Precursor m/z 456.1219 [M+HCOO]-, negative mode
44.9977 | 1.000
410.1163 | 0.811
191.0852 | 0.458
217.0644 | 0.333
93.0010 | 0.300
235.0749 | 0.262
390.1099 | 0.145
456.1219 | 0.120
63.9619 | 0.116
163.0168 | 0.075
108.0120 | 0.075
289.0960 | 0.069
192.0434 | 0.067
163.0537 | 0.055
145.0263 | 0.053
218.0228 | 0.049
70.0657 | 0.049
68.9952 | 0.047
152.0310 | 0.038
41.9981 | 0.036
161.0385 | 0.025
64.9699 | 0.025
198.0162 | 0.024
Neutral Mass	411.1240
Formula	C16H21F4N3O3S
Fragments	410.1163 C16H20F4N3O3S-; 191.0852 C7H15N2O2S-; 93.0010 C2H5O2S-
Smiles	CCS(=O)(=O)N1CCC(NC(=O)NCc2ccc(F)cc2C(F)(F)F)CC1
Instrument	Orbitrap ID-X
Collision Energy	stepped or merged NCE 20/30/60
